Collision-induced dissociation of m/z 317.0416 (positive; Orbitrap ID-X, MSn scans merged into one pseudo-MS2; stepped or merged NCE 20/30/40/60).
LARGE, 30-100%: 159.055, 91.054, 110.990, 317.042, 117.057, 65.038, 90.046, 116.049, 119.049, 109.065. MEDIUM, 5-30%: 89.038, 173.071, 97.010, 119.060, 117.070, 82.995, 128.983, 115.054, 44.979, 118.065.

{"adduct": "[M+H]+", "neutral_mass": "316.0340", "precursor_ion": "C15H13N2O2S2+", "fragments": "159.055 C9H7N2O+; 110.990 C5H3OS+; 91.054 C7H7+; 90.046 C7H6+; 89.038 C7H5+", "formula": "C15H12N2O2S2", "rdbe": "11", "groups": "ketone; thioether; benzene ring; thiophene", "smiles": "Cc1cccc(-c2nnc(SCC(=O)c3cccs3)o2)c1", "name": "2-{[5-(3-methylphenyl)-1,3,4-oxadiazol-2-yl]sulfanyl}-1-(2-thienyl)ethanone"}
